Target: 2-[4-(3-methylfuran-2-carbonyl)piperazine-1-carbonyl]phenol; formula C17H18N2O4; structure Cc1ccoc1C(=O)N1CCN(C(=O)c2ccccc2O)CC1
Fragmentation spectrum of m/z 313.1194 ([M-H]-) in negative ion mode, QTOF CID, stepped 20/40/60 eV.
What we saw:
81.035	23
93.035	57
118.029	3
124.040	4
125.025	41
135.045	9
162.057	77
187.087	21
188.072	3
193.098	33
313.120	100
